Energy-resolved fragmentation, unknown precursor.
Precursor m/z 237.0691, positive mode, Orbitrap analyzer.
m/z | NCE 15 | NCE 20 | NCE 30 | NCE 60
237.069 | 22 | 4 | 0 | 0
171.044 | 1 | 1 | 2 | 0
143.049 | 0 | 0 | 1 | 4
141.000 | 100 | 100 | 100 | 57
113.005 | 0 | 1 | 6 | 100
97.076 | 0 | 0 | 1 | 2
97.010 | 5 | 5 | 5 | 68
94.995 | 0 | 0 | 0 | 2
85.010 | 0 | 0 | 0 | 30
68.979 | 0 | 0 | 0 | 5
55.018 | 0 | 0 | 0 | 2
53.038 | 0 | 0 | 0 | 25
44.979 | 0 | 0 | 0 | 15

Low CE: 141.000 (C6H5O2S+) most intense. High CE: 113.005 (C5H5OS+) most intense.
What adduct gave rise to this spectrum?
[M+H]+
Main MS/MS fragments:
141.000 C6H5O2S+; 113.005 C5H5OS+; 97.010 C5H5S+; 85.010 C4H5S+
Which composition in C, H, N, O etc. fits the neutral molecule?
C11H12N2O2S
Assigned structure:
Cc1cc(C)n(Cc2ccc(C(=O)O)s2)n1
